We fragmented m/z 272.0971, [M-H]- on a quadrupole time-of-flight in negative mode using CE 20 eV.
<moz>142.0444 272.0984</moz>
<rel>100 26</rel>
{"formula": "C13H15N5S", "fragments": "142.0444 C5H8N3S-", "smiles": "CC(C)c1nsc(NCc2ccc3[nH]cnc3c2)n1"}
